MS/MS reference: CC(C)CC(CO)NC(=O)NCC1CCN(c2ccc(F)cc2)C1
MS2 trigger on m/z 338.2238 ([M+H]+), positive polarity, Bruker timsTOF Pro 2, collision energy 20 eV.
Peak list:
m/z (Th),intensity,assignment
118.123,41,C6H16NO+
176.087,2,C11H11FN+
195.130,7,C11H16FN2+
221.109,100,C12H14FN2O+
338.224,21,C18H29FN3O2+
Ion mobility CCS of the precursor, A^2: 183.7
